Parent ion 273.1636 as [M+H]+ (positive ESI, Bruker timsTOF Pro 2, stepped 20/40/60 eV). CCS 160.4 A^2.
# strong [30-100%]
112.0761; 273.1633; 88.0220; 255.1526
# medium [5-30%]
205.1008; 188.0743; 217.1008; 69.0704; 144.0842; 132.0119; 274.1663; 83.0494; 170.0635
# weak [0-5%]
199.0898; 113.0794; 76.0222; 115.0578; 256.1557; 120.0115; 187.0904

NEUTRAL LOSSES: H2O (water) to 255.1526
FORMULA: C13H24N2O2S
SMILES: C1CN(C(=O)N2CCC(C)C2)CCC(C)(C)S1=O
